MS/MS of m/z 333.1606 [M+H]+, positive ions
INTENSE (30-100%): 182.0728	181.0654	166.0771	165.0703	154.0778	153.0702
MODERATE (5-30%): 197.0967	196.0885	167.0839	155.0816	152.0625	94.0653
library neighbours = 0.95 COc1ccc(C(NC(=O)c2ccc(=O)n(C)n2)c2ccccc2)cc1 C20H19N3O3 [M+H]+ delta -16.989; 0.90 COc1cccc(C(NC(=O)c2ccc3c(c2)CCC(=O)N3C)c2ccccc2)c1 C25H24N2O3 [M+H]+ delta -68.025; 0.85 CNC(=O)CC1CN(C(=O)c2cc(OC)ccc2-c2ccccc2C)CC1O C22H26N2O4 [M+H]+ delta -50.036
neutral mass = 332.1525
candidate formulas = C10H25FN4O5S (+1.1 ppm), C12H22FN6O2P (+2.2 ppm), C21H20N2O2 (+2.5 ppm), C18H24ClF3 (+4.4 ppm), C16H18F2N6 (-8.4 ppm); 53 CHNOPSFCl formulas within 10 ppm
formula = C21H20N2O2
fragments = 182.0728 C13H10O+; 181.0654 C13H9O+; 165.0703 C13H9+; 154.0778 C12H10+; 153.0702 C12H9+
smiles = COc1ccc(C(NC(=O)c2ccc(C)nc2)c2ccccc2)cc1
instrument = Bruker timsTOF Pro 2
collision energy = 60 eV
ccs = 193.7
